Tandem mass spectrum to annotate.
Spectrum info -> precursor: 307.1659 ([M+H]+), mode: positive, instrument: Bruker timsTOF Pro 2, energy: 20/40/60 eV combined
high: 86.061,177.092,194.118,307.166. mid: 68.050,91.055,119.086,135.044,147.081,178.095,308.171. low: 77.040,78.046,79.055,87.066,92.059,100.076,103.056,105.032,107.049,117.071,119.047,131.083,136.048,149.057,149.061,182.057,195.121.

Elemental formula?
C16H22N2O4
Resolved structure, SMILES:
CC(C)(CNC(=O)C1CC(O)CN1)c1ccc2c(c1)OCO2
